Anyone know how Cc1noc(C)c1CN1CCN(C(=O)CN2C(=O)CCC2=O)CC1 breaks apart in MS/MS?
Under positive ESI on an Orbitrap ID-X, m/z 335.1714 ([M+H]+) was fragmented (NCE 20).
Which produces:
-----
110.0599 = 100 = C6H8NO+
226.1188 = 71 = C10H16N3O3+
335.1716 = 15 = C16H23N4O4+
68.0493 = 7 = C4H6N+
224.1032 = 4 = C10H14N3O3+
-----
